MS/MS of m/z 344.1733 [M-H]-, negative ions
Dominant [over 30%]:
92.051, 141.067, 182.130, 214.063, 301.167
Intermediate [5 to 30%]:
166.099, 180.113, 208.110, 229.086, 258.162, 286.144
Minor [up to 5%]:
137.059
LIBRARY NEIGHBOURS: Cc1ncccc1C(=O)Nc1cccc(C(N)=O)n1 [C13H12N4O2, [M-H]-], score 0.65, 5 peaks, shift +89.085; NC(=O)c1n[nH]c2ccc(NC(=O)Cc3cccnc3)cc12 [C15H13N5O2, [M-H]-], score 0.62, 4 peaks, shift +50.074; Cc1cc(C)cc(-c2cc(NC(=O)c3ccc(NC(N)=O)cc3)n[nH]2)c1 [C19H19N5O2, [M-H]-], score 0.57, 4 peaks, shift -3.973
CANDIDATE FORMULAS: C9H25ClFN9O2 (+0.6 ppm), C17H23N5O3 (+1.4 ppm), C12H29F2N5S2 (-7.7 ppm); 37 CHNOPSFCl formulas within 10 ppm
FORMULA: C17H23N5O3
FRAGMENTS: 301.167 C16H21N4O2-, 214.063 C11H8N3O2-, 182.130 C9H16N3O-, 180.113 C9H14N3O-, 141.067 C6H9N2O2-
SMILES: Cc1c(NC(=O)C(NC(N)=O)C(C)C)c(=O)n(-c2ccccc2)n1C
NAME: (2S)-2-(carbamoylamino)-N-(1,5-dimethyl-3-oxo-2-phenyl-2,3-dihydro-1H-pyrazol-4-yl)-3-methylbutanamide
INSTRUMENT: Bruker timsTOF Pro 2
COLLISION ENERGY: stepped 20/40/60 eV
CCS: 189.6
